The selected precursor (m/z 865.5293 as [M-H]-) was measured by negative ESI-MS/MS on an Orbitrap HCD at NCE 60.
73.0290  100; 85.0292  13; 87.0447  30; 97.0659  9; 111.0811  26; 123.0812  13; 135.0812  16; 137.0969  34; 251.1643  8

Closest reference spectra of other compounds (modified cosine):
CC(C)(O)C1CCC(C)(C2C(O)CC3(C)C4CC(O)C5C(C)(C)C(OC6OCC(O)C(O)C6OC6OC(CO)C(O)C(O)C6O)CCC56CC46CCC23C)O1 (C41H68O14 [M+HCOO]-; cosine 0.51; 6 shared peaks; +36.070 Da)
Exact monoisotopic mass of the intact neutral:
866.5392
Write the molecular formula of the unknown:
C47H78O14
What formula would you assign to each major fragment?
137.0969 C9H13O-; 135.0812 C9H11O-; 111.0811 C7H11O-; 87.0447 C4H7O2-; 73.0290 C3H5O2-
Double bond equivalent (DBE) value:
9
What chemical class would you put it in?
Lipids and lipid-like molecules > Fatty Acyls > Fatty acids and conjugates
Compound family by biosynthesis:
Polyketides; Polyethers
Annotation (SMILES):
COC1CCC(OC2CC(C3(C)CCC4(CC(O)C(C)C(C(C)C=C(C)C(=O)C(C)CC(C)C(=O)O)O4)O3)OC3(OC(C4OC(O)(CO)C(C)CC4C)CC3C)C2C)OC1C
Which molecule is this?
Dianemycin
